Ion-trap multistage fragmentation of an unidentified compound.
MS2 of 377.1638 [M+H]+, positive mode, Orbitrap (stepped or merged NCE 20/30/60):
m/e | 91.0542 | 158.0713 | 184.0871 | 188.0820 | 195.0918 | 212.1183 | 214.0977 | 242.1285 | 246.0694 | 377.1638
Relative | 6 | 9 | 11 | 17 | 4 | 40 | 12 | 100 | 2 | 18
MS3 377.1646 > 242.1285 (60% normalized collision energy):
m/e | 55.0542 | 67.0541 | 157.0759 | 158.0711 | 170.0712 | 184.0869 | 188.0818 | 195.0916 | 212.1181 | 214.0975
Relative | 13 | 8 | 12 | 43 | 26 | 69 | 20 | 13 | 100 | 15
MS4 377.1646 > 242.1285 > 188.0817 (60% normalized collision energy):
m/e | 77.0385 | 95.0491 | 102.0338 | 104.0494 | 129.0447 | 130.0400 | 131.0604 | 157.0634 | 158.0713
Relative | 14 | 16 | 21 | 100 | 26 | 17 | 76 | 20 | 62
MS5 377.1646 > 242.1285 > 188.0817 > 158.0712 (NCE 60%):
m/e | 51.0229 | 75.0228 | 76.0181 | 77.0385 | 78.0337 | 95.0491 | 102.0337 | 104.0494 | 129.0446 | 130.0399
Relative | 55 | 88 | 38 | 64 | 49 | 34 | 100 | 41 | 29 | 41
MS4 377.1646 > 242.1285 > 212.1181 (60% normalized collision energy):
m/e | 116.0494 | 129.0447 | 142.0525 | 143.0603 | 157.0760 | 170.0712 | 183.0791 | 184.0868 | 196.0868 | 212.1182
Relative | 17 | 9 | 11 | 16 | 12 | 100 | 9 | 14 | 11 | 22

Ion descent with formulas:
C18H25N4O3S+ -(C4H9NO2S)-> C14H16N3O+ -(C4H6)-> C10H10N3O+ -(CH2O)-> C9H8N3+
C18H25N4O3S+ -(C4H9NO2S)-> C14H16N3O+ -(CH2O)-> C13H14N3+
1. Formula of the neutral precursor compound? C18H24N4O3S
2. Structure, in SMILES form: CN(C1CCCN(c2nc3c(cc2C#N)COCC3)C1)S(=O)(=O)C1CC1
